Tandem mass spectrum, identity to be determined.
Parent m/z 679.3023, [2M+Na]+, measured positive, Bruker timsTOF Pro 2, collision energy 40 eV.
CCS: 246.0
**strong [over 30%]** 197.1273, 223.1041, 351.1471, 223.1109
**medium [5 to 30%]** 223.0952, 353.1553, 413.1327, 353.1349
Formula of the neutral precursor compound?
C14H24N4O3S
Canonical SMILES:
Cc1nc(NC(=O)NC(CC(C)C)C(=O)NCCO)sc1C
